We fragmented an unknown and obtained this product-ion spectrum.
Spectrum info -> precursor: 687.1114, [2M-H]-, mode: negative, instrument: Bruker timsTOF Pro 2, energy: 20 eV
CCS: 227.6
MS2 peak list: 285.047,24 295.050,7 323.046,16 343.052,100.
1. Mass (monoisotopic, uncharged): 344.0591
2. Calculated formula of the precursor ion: C24H25F2N8O10S2-
3. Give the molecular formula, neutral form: C12H13FN4O5S
4. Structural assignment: Cn1ncnc1CNS(=O)(=O)c1ccc(OCC(=O)O)c(F)c1
